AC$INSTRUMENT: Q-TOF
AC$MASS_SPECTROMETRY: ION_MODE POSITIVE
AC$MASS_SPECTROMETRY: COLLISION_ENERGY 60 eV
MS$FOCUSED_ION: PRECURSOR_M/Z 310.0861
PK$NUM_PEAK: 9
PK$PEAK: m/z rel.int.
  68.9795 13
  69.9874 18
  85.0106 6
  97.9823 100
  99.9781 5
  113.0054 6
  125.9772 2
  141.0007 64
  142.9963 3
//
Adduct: [M+H]+
Formula: C13H15N3O4S
Precursor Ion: C13H16N3O4S+
Fragments: 141.0007 C6H5O2S+; 113.0054 C5H5OS+; 85.0106 C4H5S+; 69.9874 C3H2S+; 68.9795 C3HS+
Groups: amide; methoxy; morpholine; thiophene
Smiles: COc1csc(C(=O)N2CCOCC2c2nnc(C)o2)c1
